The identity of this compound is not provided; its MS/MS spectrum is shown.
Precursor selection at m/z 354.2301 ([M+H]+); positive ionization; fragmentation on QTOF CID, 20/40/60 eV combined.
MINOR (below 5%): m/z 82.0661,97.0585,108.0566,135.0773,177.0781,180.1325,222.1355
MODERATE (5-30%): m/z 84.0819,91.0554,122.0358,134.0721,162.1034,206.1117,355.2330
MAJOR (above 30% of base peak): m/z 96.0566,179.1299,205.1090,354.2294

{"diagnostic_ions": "91.0554 = benzyl/tropylium, 84.0819 = tetrahydropyridinium (piperidine type)", "formula": "C20H27N5O", "rdbe": "10", "groups": "urea; benzene ring; piperidine", "smiles": "O=C(NC(C)CCc1ccccc1)N1CCC(Nc2cccnn2)CC1"}
